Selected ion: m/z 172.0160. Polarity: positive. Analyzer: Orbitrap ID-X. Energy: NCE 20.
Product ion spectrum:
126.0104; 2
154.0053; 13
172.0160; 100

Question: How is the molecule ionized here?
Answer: [M+H]+
Question: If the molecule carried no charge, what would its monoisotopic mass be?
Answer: 171.0087
Question: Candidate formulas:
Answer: C7H6ClNO2 (+0.1 ppm), C6H6NO3P (+1.1 ppm), C5H2FN3O3 (+4.1 ppm)
Question: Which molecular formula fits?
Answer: C7H6ClNO2
Question: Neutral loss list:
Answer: H2O (water) to 154.0053
Question: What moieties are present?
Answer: carboxylic acid, pyridine, aryl chloride
Question: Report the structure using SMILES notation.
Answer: Cc1c(Cl)cncc1C(=O)O
Question: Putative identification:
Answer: 5-Chloro-4-methylnicotinic acid
